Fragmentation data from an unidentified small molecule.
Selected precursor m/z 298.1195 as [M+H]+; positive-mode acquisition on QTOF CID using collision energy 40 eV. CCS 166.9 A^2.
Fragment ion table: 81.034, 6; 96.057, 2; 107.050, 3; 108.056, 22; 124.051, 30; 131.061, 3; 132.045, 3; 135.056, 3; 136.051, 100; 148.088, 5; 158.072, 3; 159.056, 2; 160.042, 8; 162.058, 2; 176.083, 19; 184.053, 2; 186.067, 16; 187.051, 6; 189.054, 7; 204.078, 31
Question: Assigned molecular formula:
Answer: C16H15N3O3
Question: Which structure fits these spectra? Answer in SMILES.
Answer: Cn1ccc(NC(=O)c2occc2COc2ccccc2)n1
